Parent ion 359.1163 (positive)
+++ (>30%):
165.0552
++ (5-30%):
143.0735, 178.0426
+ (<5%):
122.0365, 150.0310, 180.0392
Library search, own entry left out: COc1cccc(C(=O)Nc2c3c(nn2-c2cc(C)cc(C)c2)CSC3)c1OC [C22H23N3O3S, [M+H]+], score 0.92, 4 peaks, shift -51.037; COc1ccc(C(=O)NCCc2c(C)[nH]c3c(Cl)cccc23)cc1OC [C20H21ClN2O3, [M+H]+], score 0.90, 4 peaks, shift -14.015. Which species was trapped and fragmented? [M+H]+. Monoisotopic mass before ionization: 358.1084. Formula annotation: C19H19ClN2O3. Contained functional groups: amide; methoxy; benzene ring; indole; aryl chloride. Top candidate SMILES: COc1ccc(C(=O)NCCc2c[nH]c3c(Cl)cccc23)c(OC)c1. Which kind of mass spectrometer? Bruker timsTOF Pro 2. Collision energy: 40 eV. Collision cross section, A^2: 180.9.
